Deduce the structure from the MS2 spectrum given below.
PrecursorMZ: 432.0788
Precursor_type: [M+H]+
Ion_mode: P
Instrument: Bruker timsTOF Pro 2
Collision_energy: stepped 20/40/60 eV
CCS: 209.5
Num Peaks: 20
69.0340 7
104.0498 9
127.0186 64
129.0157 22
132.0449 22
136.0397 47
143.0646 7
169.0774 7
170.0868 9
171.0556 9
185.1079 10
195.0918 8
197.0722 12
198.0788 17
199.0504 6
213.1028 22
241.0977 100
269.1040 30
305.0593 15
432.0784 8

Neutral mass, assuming [M+H]+: 432.0788 - 1.0073 = 431.0715 Da.
288 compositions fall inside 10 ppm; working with C20H18ClN3O4S (+2.0 ppm; RDBE 13).
Diagnostic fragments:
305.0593 C14H13N2O4S+, loss of C6H6ClN
241.0977 C14H13N2O2+, loss of C6H6ClNO2S
213.1028 C13H13N2O+, loss of C7H6ClNO3S
195.0918 C13H11N2+, loss of C7H8ClNO4S
185.1079 C12H13N2+, loss of C8H6ClNO4S
171.0556 C10H7N2O+, loss of C10H12ClNO3S
136.0397 C7H6NO2+, loss of C13H13ClN2O2S
132.0449 C8H6NO+, loss of C12H13ClN2O3S
104.0498 C7H6N+, loss of C13H13ClN2O4S
Fragment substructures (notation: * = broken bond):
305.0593 *S(=O)(=O)c1cc(NC(=O)c2cc(C3CC3)on2)ccc1C
241.0977 *c1cc(NC(=O)c2cc(C3CC3)on2)ccc1C
136.0397 *C(=O)c1cc(C2CC2)on1
132.0449 *C(=O)Nc1ccc(C)c(*)c1
It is N-{3-[(2-chlorophenyl)sulfamoyl]-4-methylphenyl}-5-cyclopropyl-1,2-oxazole-3-carboxamide, C20H18ClN3O4S; SMILES string Cc1ccc(NC(=O)c2cc(C3CC3)on2)cc1S(=O)(=O)Nc1ccccc1Cl.
Caveat: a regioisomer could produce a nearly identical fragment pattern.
